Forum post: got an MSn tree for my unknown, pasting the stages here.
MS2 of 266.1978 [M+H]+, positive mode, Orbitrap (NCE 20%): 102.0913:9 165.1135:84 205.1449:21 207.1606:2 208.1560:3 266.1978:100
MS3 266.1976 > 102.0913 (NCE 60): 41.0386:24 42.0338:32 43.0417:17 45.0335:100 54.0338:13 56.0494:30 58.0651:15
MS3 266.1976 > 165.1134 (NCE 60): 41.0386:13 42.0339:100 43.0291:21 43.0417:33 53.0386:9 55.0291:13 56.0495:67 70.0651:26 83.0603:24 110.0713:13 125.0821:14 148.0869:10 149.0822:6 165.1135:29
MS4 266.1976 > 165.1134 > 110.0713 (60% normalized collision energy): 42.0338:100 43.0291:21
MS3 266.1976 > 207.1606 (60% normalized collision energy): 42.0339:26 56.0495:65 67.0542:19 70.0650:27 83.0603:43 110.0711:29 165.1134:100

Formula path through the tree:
C13H24N5O+ -(C8H12N4)-> C5H12NO+
C13H24N5O+ -(C5H11NO)-> C8H13N4+ -(C3H5N)-> C5H8N3+
C13H24N5O+ -(C2H5NO)-> C11H19N4+
Q: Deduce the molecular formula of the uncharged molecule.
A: C13H23N5O
Q: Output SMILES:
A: Cc1nnc(N2CC(C)N(CCO)C(C)C2)nc1C
